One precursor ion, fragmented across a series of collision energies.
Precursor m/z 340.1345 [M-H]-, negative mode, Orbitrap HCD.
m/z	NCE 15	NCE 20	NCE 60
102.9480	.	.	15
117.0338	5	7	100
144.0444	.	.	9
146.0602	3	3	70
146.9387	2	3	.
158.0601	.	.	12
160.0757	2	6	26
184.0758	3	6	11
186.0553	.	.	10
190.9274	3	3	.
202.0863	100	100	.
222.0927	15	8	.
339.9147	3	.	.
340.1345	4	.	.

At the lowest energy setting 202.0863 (C12H12NO2-) is the base peak; at the highest, 117.0338 (C8H5O-) is.
{"fragments": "202.0863 C12H12NO2-, 184.0758 C12H10NO-, 160.0757 C10H10NO-, 158.0601 C10H8NO-, 146.0602 C9H8NO-, 117.0338 C8H5O-", "formula": "C20H20FNO3", "name": "N-[2-(1-benzofuran-2-yl)-2-hydroxypropyl]-3-(2-fluorophenyl)propanamide", "smiles": "CC(O)(CNC(=O)CCc1ccccc1F)c1cc2ccccc2o1"}
